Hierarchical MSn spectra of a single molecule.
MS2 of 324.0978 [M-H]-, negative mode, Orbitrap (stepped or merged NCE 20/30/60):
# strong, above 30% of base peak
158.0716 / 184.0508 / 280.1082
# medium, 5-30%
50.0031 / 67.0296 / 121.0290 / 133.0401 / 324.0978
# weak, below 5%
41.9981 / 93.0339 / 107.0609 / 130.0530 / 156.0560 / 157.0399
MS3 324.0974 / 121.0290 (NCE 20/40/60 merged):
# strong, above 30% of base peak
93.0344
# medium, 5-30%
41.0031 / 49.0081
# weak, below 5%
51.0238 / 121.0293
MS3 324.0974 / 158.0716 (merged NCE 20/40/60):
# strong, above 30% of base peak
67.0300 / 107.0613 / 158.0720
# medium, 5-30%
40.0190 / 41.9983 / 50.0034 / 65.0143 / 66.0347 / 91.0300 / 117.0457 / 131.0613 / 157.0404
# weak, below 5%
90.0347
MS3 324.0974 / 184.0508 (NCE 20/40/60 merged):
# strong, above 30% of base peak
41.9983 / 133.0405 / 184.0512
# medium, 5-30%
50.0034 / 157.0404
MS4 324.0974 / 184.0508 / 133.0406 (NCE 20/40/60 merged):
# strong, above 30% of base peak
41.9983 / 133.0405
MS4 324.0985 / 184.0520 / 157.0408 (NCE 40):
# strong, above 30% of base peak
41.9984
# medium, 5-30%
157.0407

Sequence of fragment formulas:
C17H14N3O4-, minus C10H9N3O2 gives C7H5O2-
C17H14N3O4-, minus C8H6O4 gives C9H8N3-
C17H14N3O4-, minus C7H8O3 gives C10H6N3O-, minus C3HN gives C7H5N2O-
C17H14N3O4-, minus C7H8O3 gives C10H6N3O-, minus CHN gives C9H5N2O-
formula: C17H15N3O4
smiles: Cc1ccc(CC(=O)Nc2cccc(-n3ccc(C(=O)O)n3)c2)o1
